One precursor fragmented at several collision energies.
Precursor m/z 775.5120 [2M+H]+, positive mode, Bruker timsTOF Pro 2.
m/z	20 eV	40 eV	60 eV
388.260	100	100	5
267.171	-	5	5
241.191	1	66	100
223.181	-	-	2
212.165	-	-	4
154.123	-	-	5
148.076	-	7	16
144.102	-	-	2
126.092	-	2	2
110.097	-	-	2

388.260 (C22H34N3O3+) is most intense at low collision energy but is overtaken by 241.191 (C13H25N2O2+) at high collision energy.
Formula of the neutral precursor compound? C22H33N3O3. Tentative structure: CC(C)C(=O)NC1CCOC2(CCN(C(=O)c3cc4c([nH]3)CCCC4)CC2)C1.
